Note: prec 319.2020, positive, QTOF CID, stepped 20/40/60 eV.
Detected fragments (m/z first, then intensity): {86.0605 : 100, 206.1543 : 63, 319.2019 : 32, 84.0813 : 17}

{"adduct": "[M+H]+", "candidate_formulas": "C11H26N8OS (-1.0 ppm), C18H26N2O3 (+1.2 ppm), C17H31ClO3 (-4.6 ppm), C15H30N2O3S (-9.4 ppm); 17 CHNOPSFCl formulas within 10 ppm", "formula": "C18H26N2O3", "fragments": "206.1543 C13H20NO+; 86.0605 C4H8NO+; 84.0813 C5H10N+", "groups": "amide, secondary amine, benzene ring, piperidine, morpholine", "smiles": "Cc1ccc(C)c(OC2CCN(C(=O)C3COCCN3)CC2)c1"}
